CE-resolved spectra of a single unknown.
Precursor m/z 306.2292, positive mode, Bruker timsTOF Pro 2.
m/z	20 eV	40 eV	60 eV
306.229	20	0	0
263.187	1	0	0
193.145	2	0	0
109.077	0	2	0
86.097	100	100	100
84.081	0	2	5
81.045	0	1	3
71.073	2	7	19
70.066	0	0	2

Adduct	[M+H]+
Fragments	86.097 C5H12N+; 71.073 C4H9N+
Formula	C16H27N5O
Smiles	CCC(C(=O)N1CCC(N(C)Cc2ncccn2)C1)N(C)C
